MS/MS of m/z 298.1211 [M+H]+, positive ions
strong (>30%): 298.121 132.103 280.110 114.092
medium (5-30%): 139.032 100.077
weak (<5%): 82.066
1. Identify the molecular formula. C15H20ClNO3
2. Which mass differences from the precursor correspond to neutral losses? H2O (water) to 280.110
3. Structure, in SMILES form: COC1CC(CO)N(C(=O)Cc2cccc(C)c2Cl)C1
4. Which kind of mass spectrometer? Bruker timsTOF Pro 2
5. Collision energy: 20 eV
6. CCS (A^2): 165.1
